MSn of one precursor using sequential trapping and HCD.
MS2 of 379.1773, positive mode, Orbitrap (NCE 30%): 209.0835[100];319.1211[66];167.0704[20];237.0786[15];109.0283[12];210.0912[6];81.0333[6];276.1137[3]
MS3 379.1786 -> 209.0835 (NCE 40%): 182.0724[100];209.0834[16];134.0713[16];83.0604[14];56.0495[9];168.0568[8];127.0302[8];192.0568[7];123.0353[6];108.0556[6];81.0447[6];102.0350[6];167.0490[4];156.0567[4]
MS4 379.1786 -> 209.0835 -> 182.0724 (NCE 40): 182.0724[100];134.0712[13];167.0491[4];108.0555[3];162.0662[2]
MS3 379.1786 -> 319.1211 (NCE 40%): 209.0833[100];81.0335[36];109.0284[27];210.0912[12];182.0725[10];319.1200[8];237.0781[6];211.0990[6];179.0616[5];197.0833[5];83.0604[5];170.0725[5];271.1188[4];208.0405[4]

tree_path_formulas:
C18H24FN4O4+ -(C9H14O3)-> C9H10FN4O+ -(CHN)-> C8H9FN3O+
C18H24FN4O4+ -(C3H8O)-> C15H16FN4O3+
Adduct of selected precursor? [M+H]+
Chemical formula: C18H23FN4O4
Propose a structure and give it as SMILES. Cc1nc(N2CCN(C(=O)c3ccc(COC(C)C)o3)CC2)[nH]c(=O)c1F
